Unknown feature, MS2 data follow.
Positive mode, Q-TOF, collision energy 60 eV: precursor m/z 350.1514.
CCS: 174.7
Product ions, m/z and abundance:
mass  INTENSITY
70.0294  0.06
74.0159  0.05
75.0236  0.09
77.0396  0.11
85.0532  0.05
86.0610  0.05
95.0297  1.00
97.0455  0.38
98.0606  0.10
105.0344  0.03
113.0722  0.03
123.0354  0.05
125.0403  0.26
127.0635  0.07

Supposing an [M+H]+ ion, M works out to 350.1514 - 1.0073 = 349.1441 Da.
Considering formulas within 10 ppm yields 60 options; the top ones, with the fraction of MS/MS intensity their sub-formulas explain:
C17H20FN3O4 +1.0 ppm, 100%
C14H21F2N3O5 -2.3 ppm, 100%
C10H17F2N9O3 +5.4 ppm, 100%
While C17H20FN3O4 and C14H21F2N3O5 explain an equal share of the peaks, the assignment goes to C17H20FN3O4 (+1.0 ppm, RDBE 9).
Formulas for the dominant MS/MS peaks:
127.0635 C6H9NO2+, loss of C11H12FN2O2
125.0403 C7H6FO+, loss of C10H15N3O3
98.0606 C5H8NO+, loss of C12H13FN2O3
97.0455 C6H6F+, loss of C11H15N3O4
95.0297 C6H4F+, loss of C11H17N3O4
Assign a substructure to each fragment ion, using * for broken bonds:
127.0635 *CC(=O)N1CCOCC1*
125.0403 *COc1ccc(F)cc1
97.0455 *c1ccc(F)cc1
95.0297 *c1ccc(F)cc1
Confirmed: CC(C)c1nnc(C2COCCN2C(=O)COc2ccc(F)cc2)o1 (C17H20FN3O4).
